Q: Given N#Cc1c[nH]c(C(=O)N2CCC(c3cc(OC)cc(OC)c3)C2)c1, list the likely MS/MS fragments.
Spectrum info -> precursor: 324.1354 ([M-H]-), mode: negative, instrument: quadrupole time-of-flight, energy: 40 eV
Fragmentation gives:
# large
90.0221; 91.0298; 118.0171; 134.0356; 324.1348
# medium
104.0378; 160.0516; 175.0636; 176.0713; 186.0669; 190.0872; 308.1037
CCS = 180.1
